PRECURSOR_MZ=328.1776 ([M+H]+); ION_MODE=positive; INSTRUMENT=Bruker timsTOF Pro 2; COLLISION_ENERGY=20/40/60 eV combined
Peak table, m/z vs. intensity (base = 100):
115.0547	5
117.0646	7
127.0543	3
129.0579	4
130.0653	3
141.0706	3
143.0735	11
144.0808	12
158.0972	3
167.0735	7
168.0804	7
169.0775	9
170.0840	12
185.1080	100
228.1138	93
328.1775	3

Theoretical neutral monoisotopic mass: 327.1695
Report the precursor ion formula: C17H22N5O2+
Note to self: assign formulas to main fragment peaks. 228.1138 C13H14N3O+, 185.1080 C12H13N2+, 170.0840 C11H10N2+, 169.0775 C11H9N2+, 167.0735 C12H9N+
m/z 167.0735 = C12H9N+
Proposed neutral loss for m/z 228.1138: C4H8N2O
Which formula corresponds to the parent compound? C17H21N5O2
What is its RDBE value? 10
Detected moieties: lactam, urea, benzene ring, piperazine, pyrazole
Please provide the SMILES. Cc1cc(C)n(-c2ccccc2CNC(=O)N2CCNC(=O)C2)n1
